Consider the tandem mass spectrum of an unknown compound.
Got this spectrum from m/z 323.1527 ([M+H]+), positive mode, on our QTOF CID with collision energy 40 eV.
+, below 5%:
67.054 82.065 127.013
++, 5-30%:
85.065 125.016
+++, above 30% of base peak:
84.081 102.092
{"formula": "C17H23ClN2O2", "smiles": "O=C(NC1CCC(c2cccc(Cl)c2)C1)N1CCCC1CO", "name": "(2R)-N-[3-(3-chlorophenyl)cyclopentyl]-2-(hydroxymethyl)pyrrolidine-1-carboxamide"}
